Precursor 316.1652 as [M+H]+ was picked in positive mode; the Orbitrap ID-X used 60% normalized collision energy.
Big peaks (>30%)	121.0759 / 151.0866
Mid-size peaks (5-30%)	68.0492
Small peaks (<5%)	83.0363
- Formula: C17H21N3O3
- Proposed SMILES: Cc1ccccc1OCC(=O)NCc1nn(C)c2c1COCC2
